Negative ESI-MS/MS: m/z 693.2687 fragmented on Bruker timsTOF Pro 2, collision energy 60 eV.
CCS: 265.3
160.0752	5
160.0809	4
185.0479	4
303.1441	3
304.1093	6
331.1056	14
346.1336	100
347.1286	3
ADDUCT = [2M-H]-
NEUTRAL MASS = 347.1382
FORMULA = C19H17N5O2
PRECURSOR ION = C38H33N10O4-
FRAGMENTS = 185.0479 C9H5N4O-; 160.0752 C10H10NO-
SMILES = CC1(C)C(=O)Nc2ccc(C(=O)Nc3ccc(-n4cncn4)cc3)cc21
NAME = 3,3-dimethyl-2-oxo-N-[4-(1H-1,2,4-triazol-1-yl)phenyl]-2,3-dihydro-1H-indole-5-carboxamide
